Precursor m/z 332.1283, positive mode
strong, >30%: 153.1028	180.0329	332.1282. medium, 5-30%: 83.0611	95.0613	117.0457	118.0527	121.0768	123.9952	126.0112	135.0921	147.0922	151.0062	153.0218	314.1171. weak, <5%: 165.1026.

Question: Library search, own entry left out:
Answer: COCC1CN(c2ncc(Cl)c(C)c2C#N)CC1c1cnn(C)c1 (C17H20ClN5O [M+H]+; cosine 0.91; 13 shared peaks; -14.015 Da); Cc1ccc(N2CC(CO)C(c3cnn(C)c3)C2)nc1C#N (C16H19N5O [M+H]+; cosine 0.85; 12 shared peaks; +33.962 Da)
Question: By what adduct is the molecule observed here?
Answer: [M+H]+
Question: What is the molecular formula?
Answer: C16H18ClN5O
Question: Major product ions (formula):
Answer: 314.1171 C16H17ClN5+; 180.0329 C8H7ClN3+; 153.1028 C8H13N2O+; 153.0218 C7H6ClN2+; 151.0062 C7H4ClN2+; 147.0922 C9H11N2+; 135.0921 C8H11N2+; 95.0613 C5H7N2+
Question: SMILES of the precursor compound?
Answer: Cn1cc(C2CN(c3ncc(Cl)c(C)c3C#N)CC2CO)cn1
Question: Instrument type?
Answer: Bruker timsTOF Pro 2
Question: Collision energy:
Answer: stepped 20/40/60 eV
Question: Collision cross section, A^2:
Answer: 181.1
